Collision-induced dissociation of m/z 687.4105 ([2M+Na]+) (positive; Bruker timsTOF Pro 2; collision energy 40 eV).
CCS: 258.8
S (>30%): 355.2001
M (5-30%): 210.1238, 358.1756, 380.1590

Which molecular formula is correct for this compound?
C19H28N2O3
Which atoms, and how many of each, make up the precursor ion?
C38H56N4NaO6+
Enter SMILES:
COc1cccc2c1CCC2NC(=O)N1CC(C)(C)OC(C)(C)C1
